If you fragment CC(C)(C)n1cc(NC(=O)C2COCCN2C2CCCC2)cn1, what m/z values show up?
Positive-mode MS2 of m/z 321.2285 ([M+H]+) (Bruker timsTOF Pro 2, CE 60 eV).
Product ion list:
{"peaks": {"86.0601": [1.000, "C4H8NO+"], "154.1231": [0.160, "C9H16NO+"], "84.0558": [0.096, "C3H6N3+"], "69.0699": [0.065, "C5H9+"], "68.0495": [0.024, "C4H6N+"]}}
CCS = 180.3
